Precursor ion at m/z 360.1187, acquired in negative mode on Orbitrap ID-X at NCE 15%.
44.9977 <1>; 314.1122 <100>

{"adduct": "[M+HCOO]-", "formula": "C14H16F3N3O2", "precursor_ion": "C15H17F3N3O4-", "smiles": "O=C(CNC(=O)c1cccc(C(F)(F)F)c1)NC1CCNC1"}
